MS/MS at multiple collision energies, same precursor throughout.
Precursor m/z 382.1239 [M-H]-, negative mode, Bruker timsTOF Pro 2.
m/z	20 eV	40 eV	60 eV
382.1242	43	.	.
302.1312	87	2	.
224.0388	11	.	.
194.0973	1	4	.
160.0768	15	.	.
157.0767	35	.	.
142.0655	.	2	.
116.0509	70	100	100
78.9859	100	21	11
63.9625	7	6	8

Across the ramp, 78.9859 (CH3O2S-) is the base peak at the low end and 116.0509 (C8H6N-) at the high end.
1. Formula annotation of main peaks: 302.1312 C19H16N3O-; 224.0388 C10H10NO3S-; 157.0767 C10H9N2-; 116.0509 C8H6N-; 78.9859 CH3O2S-
2. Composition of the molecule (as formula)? C20H21N3O3S
3. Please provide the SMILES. O=C(NCc1ccc(CS(C)(=O)=O)cc1)c1cc(C)n(-c2ccccc2)n1
